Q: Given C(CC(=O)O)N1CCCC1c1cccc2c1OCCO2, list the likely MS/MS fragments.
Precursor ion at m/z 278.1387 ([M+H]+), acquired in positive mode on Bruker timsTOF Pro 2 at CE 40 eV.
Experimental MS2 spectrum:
strong (>30%): 117.070 174.068 189.092
medium (5-30%): 91.054 105.070 115.055 118.041 127.055 129.070 133.065 145.065 149.060 163.076
weak (<5%): 131.086 161.060 187.076
